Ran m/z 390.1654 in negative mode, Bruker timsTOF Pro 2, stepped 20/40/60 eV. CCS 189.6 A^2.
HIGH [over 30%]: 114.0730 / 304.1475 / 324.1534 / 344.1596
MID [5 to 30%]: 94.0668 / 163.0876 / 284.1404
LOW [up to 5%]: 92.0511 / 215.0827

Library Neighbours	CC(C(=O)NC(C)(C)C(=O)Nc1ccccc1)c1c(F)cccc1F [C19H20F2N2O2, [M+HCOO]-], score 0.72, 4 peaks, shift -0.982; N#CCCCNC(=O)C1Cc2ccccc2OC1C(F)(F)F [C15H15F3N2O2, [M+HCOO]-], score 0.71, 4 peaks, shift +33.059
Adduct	[M+HCOO]-
Formula	C16H22F3N3O2
Fragments	344.1596 C16H21F3N3O2-; 324.1534 C16H20F2N3O2-; 284.1404 C16H18N3O2-; 163.0876 C9H11N2O-; 114.0730 C6H9FN-
Smiles	CCC(CNC(=O)c1cncc(N2CCOCC2)c1)CC(F)(F)F
Name	N-(2-ethyl-4,4,4-trifluorobutyl)-5-(morpholin-4-yl)pyridine-3-carboxamide
